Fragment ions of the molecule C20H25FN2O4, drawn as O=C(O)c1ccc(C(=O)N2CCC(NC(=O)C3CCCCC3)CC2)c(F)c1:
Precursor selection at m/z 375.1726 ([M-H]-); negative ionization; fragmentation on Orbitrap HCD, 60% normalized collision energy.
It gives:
5-30%: 283.1447 120.0449 119.0497 95.0246 41.9981
>30%: 173.0714 146.0605 126.0919
